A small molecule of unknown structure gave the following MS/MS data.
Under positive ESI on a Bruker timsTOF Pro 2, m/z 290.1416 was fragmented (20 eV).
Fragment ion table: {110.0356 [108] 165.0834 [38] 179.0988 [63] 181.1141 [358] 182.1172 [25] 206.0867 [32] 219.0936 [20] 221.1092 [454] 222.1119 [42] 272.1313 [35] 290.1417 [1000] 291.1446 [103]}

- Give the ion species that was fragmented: [M+H]+
- Molecular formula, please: C14H16FN5O
- In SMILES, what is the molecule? C(=O)(Cn1cncn1)N1CCCN(C)c2cc(F)ccc21
- So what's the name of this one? 1-(7-fluoro-5-methyl-2,3,4,5-tetrahydro-1H-1,5-benzodiazepin-1-yl)-2-(1H-1,2,4-triazol-1-yl)ethan-1-one
